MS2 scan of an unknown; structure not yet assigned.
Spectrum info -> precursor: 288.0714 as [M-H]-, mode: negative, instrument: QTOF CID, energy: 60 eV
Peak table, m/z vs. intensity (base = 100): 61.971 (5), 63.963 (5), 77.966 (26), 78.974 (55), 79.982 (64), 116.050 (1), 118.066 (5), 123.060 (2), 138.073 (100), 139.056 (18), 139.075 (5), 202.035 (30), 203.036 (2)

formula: C12H16FNO4S
smiles: Cc1cc(S(=O)(=O)NC(C)CC(=O)O)cc(C)c1F
